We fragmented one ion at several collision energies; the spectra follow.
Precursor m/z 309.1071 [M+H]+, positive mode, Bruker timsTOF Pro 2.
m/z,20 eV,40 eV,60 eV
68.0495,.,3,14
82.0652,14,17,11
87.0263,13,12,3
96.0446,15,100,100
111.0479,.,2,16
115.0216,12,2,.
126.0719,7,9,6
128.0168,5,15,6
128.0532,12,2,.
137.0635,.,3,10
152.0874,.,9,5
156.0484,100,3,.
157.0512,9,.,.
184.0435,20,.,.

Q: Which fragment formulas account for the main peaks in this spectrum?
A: 184.0435 C8H10NO2S+; 128.0532 C6H10NS+; 128.0168 C5H6NOS+; 96.0446 C5H6NO+; 87.0263 C4H7S+; 68.0495 C4H6N+
Q: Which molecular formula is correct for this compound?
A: C15H17FN2O2S
Q: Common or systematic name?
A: N-(3-fluoro-4-methylphenyl)-2-{[(3-methyl-1,2-oxazol-5-yl)methyl]sulfanyl}propanamide
Q: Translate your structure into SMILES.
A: Fc1cc(NC(=O)C(C)SCc2cc(C)no2)ccc1C
